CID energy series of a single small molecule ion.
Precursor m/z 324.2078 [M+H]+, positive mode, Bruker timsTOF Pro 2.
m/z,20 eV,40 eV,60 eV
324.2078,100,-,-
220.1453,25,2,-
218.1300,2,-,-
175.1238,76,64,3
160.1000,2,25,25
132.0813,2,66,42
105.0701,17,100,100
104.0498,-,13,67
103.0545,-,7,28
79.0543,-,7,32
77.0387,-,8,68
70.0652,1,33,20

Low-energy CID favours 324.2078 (C20H26N3O+), whereas high-energy CID favours 105.0701 (C8H9+).
Fragmentation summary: 220.1453 C12H18N3O+; 175.1238 C11H15N2+; 160.1000 C10H12N2+; 132.0813 C9H10N+; 105.0701 C8H9+; 104.0498 C7H6N+; 103.0545 C8H7+; 79.0543 C6H7+. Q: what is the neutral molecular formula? C20H25N3O. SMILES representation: CC(NC(=O)CN1CCN(c2ccccc2)CC1)c1ccccc1.
